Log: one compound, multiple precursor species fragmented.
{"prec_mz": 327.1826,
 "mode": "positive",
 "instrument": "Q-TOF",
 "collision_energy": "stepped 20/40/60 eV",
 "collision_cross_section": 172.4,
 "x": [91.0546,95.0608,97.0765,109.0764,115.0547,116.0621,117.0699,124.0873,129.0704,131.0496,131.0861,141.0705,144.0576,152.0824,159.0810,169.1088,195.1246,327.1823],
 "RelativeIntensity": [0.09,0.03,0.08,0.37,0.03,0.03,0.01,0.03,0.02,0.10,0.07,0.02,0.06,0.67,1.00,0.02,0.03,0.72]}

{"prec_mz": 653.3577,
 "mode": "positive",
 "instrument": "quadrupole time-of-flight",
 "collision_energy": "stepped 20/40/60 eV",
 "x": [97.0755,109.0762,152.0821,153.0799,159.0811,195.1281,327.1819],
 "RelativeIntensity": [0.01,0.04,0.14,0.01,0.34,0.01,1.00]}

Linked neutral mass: 326.1753 from 327.1826 as [M+H]+; 326.1752 from 653.3577 as [2M+H]+
{"formula": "C18H22N4O2", "fragments": "from the [2M+H]+ precursor, 327.1819 C18H23N4O2+, 159.0811 C11H11O+, 152.0821 C7H10N3O+, 109.0762 C6H9N2+", "smiles": "Cc1cc(CNC(=O)NC(C)c2oc3ccccc3c2C)n(C)n1"}
